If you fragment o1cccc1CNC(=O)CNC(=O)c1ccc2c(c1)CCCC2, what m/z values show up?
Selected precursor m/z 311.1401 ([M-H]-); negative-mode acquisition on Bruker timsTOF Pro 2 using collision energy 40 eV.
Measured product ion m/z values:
m/z (Th)  I (%)
66.035  3
69.035  2
78.035  9
94.029  4
96.046  100
131.086  4
142.065  3
166.067  3
170.097  17
174.093  3
186.093  3
188.108  7
198.094  3
214.087  15
231.113  17
